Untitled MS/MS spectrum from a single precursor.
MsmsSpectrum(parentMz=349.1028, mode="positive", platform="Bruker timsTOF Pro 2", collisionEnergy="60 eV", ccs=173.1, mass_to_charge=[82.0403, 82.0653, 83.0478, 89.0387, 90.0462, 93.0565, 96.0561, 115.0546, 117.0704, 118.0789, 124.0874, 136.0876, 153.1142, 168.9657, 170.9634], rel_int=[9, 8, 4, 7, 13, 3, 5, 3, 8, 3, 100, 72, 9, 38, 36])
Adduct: [M+H]+
Formula: C16H21BrN4
Smiles: CC(C)(NCc1nnc2n1CCCC2)c1ccccc1Br
